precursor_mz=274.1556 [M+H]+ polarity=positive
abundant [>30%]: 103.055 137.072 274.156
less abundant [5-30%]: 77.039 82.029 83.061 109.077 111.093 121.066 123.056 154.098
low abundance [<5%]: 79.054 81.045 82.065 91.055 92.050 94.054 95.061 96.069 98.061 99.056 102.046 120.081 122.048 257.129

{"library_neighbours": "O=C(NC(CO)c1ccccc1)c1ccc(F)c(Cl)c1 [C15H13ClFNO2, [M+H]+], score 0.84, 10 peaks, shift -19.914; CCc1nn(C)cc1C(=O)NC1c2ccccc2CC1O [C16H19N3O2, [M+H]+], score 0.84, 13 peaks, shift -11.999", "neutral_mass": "273.1477", "formula": "C15H19N3O2", "precursor_ion": "C15H20N3O2+", "fragments": "137.072 C7H9N2O+; 111.093 C6H11N2+; 103.055 C8H7+", "smiles": "CCc1nn(C)cc1C(=O)NC(CO)c1ccccc1", "instrument": "Bruker timsTOF Pro 2", "collision_energy": "stepped 20/40/60 eV", "ccs": "172.6"}
